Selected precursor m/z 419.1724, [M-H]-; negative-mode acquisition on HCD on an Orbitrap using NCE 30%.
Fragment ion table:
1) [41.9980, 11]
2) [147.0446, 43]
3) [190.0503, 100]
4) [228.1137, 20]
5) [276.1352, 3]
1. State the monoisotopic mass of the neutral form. 420.1798
2. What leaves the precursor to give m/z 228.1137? C10H9NO3
3. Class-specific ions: 41.9980 = cyanate
4. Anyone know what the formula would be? C23H24N4O4
5. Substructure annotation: carboxylic acid, amide, urea, benzene ring, indole, piperazine
6. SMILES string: O=C(O)C(Cc1ccccc1)NC(=O)N1CCN(C(=O)c2c[nH]c3ccccc23)CC1
